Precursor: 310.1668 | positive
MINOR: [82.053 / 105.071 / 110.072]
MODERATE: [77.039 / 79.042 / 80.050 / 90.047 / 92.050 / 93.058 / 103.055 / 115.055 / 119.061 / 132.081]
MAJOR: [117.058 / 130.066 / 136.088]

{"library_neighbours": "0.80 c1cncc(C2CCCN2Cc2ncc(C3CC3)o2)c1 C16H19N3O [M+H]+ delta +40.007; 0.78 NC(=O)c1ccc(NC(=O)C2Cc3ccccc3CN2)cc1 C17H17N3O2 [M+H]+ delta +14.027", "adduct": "[M+H]+", "neutral_mass": "309.1590", "candidate_formulas": "C14H28FNOS2 (-0.4 ppm), C17H19N5O (+1.8 ppm), C14H20FN5O2 (-1.9 ppm), C12H25FN3O3P (-7.2 ppm); 21 CHNOPSFCl formulas within 10 ppm", "formula": "C17H19N5O", "fragments": "136.088 C7H10N3+, 132.081 C9H10N+, 130.066 C9H8N+, 117.058 C8H7N+, 103.055 C8H7+", "smiles": "O=C(Nc1ccc(C2CC2)nn1)NC(c1ccncc1)C1CC1", "name": "3-[cyclopropyl(pyridin-4-yl)methyl]-1-(6-cyclopropylpyridazin-3-yl)urea", "instrument": "Bruker timsTOF Pro 2", "collision_energy": "60 eV", "ccs": "178.7"}
